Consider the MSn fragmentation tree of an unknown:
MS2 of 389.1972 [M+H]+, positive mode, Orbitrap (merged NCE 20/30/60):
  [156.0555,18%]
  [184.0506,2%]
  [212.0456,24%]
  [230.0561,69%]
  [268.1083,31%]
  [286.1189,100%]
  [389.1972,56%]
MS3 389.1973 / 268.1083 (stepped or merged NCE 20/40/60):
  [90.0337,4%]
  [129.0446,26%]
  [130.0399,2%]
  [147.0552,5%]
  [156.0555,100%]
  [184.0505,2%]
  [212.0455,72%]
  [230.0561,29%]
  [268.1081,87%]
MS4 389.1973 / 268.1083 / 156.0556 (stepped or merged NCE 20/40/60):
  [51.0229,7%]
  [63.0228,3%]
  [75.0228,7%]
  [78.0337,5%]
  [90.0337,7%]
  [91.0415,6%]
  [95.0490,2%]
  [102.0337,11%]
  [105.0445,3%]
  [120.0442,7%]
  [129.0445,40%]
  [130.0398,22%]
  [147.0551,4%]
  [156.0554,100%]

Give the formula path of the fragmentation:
C23H25N4O2+, minus C8H11N gives C15H14N3O2+, minus C6H8O2 gives C9H6N3+
formula	C23H24N4O2
name	N-ETHYL-5-(2-METHYLPROPYL)-4-OXO-N-PHENYL-4H,5H-PYRAZOLO[1,5-A]QUINOXALINE-2-CARBOXAMIDE
smiles	CCN(C(=O)c1cc2c(=O)n(CC(C)C)c3ccccc3n2n1)c1ccccc1
